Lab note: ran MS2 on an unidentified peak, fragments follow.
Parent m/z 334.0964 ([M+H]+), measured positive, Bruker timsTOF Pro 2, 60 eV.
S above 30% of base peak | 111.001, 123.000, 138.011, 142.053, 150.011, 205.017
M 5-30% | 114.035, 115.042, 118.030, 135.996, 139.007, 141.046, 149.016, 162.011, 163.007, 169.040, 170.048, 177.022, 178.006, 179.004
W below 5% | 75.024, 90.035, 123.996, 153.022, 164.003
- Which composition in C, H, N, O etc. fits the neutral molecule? C16H16ClN3O3
- SMILES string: O=C(O)C1CCN(C(=O)c2cnn(-c3ccccc3Cl)c2)CC1
